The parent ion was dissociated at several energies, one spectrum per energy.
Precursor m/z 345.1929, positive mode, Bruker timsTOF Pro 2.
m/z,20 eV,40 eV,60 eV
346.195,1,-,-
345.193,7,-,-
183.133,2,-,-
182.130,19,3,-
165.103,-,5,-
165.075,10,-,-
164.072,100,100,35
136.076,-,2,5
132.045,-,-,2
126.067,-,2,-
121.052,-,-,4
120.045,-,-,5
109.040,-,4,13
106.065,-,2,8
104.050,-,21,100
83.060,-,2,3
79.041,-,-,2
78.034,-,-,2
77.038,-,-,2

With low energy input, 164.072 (C9H10NO2+) is the prominent product ion; with high energy input, 104.050 (C7H6N+) is.
{"adduct": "[M+H]+", "fragments": "182.130 C9H16N3O+, 164.072 C9H10NO2+, 109.040 C5H5N2O+, 104.050 C7H6N+", "formula": "C18H24N4O3", "smiles": "COC(=O)C(Cc1ccncc1)NC(=O)c1cnn(CC(C)C)c1C", "name": "methyl 2-{[5-methyl-1-(2-methylpropyl)-1H-pyrazol-4-yl]formamido}-3-(pyridin-4-yl)propanoate"}
